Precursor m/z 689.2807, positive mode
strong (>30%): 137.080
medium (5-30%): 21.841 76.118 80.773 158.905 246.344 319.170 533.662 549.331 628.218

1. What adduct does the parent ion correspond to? [2M+H]+
2. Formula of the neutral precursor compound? C18H20N2O5
3. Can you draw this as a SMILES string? Cc1cc(C2(NC(=O)c3cccc(CC(=O)O)c3)CCOCC2)on1
4. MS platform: Bruker timsTOF Pro 2
5. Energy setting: 60 eV
6. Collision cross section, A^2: 233.5
